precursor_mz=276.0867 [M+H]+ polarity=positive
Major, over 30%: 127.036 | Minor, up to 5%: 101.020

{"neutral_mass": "275.0792", "candidate_formulas": "C6H15ClFN5O4 (-0.9 ppm), C12H15F2NO2S (+1.0 ppm), C11H14FNO6 (-4.0 ppm), C7H16ClF2N5S (+4.1 ppm), C10H9N7O3 (+9.9 ppm); 30 CHNOPSFCl formulas within 10 ppm", "formula": "C12H15F2NO2S", "smiles": "O=S1(=O)CCCC1CNCc1c(F)cccc1F", "instrument": "Bruker timsTOF Pro 2", "collision_energy": "40 eV", "ccs": "157.1"}
